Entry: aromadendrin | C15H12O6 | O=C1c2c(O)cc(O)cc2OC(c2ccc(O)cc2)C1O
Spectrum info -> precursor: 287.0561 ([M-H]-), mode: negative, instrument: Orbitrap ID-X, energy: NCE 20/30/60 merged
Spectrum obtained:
41.003/0.06; 57.034/0.31; 63.024/0.13; 65.003/0.17; 83.013/0.14; 107.013/0.06; 124.016/0.05; 125.024/0.89; 151.003/0.11; 152.011/0.08; 177.055/0.07; 201.055/0.11; 215.071/0.07; 243.065/0.19; 259.060/1.00; 287.055/0.70
